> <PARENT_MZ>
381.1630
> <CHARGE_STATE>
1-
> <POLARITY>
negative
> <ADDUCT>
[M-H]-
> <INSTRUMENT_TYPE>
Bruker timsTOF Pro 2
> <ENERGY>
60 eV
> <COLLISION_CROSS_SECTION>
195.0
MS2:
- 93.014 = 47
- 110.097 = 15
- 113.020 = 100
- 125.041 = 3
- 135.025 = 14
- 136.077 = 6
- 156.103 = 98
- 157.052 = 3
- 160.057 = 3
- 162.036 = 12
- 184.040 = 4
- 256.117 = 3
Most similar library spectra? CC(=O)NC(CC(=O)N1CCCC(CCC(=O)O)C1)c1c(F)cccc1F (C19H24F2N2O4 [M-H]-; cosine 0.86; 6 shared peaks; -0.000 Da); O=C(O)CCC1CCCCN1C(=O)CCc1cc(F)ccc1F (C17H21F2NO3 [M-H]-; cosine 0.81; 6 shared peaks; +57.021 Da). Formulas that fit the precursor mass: C19H24F2N2O4 (-0.4 ppm), C20H20F2N6 (-3.9 ppm), C13H26F4N2O6 (-6.3 ppm), C20H23ClN6 (+7.9 ppm), C18H26N2O7 (-9.7 ppm); 86 CHNOPSFCl formulas within 10 ppm. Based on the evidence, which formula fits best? C19H24F2N2O4. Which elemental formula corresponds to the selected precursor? C19H23F2N2O4-. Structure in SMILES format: CC(=O)NC(CC(=O)N1CCCCC1CCC(=O)O)c1c(F)cccc1F.
